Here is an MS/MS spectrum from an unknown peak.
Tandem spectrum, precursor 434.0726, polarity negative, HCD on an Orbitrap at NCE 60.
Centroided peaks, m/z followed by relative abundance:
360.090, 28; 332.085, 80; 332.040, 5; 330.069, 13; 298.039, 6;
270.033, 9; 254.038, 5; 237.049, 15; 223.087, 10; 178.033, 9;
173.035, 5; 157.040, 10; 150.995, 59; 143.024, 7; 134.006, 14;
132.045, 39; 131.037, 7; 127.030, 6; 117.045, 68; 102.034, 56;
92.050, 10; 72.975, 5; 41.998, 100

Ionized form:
[M-H]-
MolecularFormula:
C23H18ClN3O2S
Compound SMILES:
O=C(NN=Cc1ccc(Cl)cc1)c1ccc(N2C(=O)CSC2c2ccccc2)cc1
